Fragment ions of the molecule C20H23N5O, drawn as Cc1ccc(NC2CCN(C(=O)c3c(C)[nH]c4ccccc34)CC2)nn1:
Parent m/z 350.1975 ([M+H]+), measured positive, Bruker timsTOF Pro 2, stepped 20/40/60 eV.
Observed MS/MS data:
strong (>30%): 193.146 [C10H17N4+] 158.061 [C10H8NO+]
medium (5-30%): 350.198 [C20H24N5O+] 130.066 [C9H8N+] 110.072 [C5H8N3+] 103.055 84.081 [C5H10N+]
weak (<5%): 176.118 [C10H14N3+] 82.065 [C5H8N+]
